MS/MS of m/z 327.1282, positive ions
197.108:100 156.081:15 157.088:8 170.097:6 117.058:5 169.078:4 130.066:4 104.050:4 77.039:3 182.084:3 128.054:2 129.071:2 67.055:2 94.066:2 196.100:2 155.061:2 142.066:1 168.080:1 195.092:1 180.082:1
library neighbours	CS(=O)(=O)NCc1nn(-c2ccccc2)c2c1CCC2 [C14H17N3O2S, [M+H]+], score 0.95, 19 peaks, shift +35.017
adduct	[M+H]+
neutral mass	326.1201
candidate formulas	C17H18N4OS (+2.4 ppm), C16H20ClFN2O2 (+3.6 ppm), C16H22O5S (+6.5 ppm), C11H23ClN4O3S (+9.2 ppm); 54 CHNOPSFCl formulas within 10 ppm
formula	C17H18N4OS
fragments	197.108 C13H13N2+, 169.078 C8H13N2S+, 104.050 C7H6N+
diagnostic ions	77.039 = phenyl
name	5-methyl-3-{[({1-phenyl-1H,4H,5H,6H-cyclopenta[c]pyrazol-3-yl}methyl)sulfanyl]methyl}-1,2,4-oxadiazole
smiles	n1c(CSCc2nn(-c3ccccc3)c3c2CCC3)noc1C
instrument	Bruker timsTOF Pro 2
collision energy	40 eV
ccs	175.4
